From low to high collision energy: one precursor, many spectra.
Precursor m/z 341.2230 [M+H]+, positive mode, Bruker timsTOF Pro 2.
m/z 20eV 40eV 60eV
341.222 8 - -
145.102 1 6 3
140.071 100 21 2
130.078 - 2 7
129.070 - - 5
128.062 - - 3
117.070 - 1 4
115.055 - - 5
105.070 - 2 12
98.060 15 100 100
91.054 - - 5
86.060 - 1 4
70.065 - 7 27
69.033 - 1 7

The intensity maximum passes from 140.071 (C7H10NO2+) at low energy to 98.060 (C5H8NO+) at high energy.
Neutral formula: C21H28N2O2. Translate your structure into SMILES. Cc1ccccc1C1CC(N(C(=O)CCN2CCCC2=O)C2CC2)C1. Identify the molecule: N-cyclopropyl-N-[3-(2-methylphenyl)cyclobutyl]-3-(2-oxopyrrolidin-1-yl)propanamide.
